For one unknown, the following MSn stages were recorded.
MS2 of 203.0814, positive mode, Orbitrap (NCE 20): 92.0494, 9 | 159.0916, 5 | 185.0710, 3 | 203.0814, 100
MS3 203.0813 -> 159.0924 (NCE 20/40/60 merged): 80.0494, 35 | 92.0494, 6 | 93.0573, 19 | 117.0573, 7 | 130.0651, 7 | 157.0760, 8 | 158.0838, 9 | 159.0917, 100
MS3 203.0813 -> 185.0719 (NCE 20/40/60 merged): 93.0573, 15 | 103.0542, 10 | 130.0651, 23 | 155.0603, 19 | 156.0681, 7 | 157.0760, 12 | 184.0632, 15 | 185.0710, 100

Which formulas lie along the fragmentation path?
C11H11N2O2+ -(CO2)-> C10H11N2+
C11H11N2O2+ -(H2O)-> C11H9N2O+
Question: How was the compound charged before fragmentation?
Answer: [M+H]+
Question: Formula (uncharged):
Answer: C11H10N2O2
Question: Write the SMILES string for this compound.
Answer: O=C(O)c1cccn1Cc1cccnc1
Question: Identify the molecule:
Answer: 1-(pyridin-3-ylmethyl)-1H-pyrrole-2-carboxylic acid
